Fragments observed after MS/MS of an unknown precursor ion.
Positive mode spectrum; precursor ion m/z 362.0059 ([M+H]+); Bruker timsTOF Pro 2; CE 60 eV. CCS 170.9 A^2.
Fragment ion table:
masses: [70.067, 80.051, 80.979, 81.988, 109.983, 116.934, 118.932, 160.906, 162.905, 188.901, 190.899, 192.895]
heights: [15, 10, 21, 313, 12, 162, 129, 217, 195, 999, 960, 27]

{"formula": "C13H16BrNO4S", "smiles": "O=C(O)CCN(CC1CCCO1)C(=O)c1cc(Br)cs1"}
